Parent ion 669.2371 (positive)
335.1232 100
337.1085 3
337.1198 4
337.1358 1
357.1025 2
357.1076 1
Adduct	[2M+H]+
Formula	C17H19FN2O2S
Instrument	Bruker timsTOF Pro 2
Collision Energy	20 eV
Ccs	238.0
